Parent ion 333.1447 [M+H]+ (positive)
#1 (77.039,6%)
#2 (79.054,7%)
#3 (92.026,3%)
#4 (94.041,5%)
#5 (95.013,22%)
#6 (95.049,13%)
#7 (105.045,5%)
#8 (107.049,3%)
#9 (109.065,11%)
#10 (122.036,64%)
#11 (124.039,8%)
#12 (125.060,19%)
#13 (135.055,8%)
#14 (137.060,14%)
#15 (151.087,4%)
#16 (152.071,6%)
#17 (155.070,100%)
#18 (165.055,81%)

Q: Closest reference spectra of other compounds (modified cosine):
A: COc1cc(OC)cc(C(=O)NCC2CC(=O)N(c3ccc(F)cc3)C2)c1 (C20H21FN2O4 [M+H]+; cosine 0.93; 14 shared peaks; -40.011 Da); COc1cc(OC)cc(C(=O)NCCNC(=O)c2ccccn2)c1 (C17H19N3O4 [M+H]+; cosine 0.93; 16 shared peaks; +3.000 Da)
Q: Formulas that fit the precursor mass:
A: C9H22ClFN6O4 (-0.3 ppm), C17H20N2O5 (+0.6 ppm), C20H25ClS (+2.6 ppm), C12H20F4N2O4 (+4.5 ppm); 31 CHNOPSFCl formulas within 5 ppm
Q: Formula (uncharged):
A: C17H20N2O5
Q: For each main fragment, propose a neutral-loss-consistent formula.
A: 165.055 C9H9O3+, 137.060 C8H9O2+, 125.060 C7H9O2+, 122.036 C7H6O2+, 95.013 C5H3O2+
Q: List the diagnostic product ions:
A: 77.039 = phenyl
Q: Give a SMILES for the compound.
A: COc1cc(OC)cc(C(=O)NCCCNC(=O)c2ccco2)c1
Q: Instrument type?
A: Orbitrap ID-X
Q: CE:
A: 60% (normalized)
